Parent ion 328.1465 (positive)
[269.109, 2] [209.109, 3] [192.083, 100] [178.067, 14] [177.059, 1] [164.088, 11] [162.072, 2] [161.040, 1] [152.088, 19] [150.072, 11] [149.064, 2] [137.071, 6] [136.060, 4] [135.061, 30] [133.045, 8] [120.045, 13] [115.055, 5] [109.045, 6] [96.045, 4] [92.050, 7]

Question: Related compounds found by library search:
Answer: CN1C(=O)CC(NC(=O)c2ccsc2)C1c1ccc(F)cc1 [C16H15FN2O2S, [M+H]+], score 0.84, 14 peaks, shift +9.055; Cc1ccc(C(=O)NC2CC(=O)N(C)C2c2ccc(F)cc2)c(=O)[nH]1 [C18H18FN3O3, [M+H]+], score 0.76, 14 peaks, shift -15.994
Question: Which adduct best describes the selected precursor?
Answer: [M+H]+
Question: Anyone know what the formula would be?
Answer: C18H18FN3O2
Question: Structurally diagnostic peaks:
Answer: 109.045 = fluorobenzyl
Question: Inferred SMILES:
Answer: CN1C(=O)CC(NC(=O)Cc2cccnc2)C1c1ccc(F)cc1
Question: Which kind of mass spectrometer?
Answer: Bruker timsTOF Pro 2
Question: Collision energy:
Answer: 40 eV
Question: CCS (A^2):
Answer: 182.3
